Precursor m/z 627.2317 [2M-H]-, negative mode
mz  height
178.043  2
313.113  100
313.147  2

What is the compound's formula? C16H18N4OS
Which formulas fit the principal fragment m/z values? 313.113 C16H17N4OS-
Double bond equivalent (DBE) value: 10
Which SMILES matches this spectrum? CCc1nc(NCc2[nH]cc(C)c(=O)c2C)c2ccsc2n1
MS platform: Bruker timsTOF Pro 2
Energy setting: 40 eV
Collision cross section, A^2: 270.0
